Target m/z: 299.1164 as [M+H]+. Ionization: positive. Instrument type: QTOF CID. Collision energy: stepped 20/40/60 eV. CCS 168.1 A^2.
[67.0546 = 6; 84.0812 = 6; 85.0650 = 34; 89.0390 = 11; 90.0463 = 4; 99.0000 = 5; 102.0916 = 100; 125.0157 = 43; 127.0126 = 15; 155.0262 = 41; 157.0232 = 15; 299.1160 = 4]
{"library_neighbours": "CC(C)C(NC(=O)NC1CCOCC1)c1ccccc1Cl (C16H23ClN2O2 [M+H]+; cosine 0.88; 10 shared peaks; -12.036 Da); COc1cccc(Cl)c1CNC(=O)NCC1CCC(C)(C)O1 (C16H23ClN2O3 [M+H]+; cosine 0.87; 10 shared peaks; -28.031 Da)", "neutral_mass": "298.1084", "formula": "C14H19ClN2O3", "fragments": "155.0262 C8H8ClO+, 125.0157 C7H6Cl+, 102.0916 C5H12NO+", "smiles": "COc1cc(Cl)ccc1CNC(=O)NCC1CCCO1"}
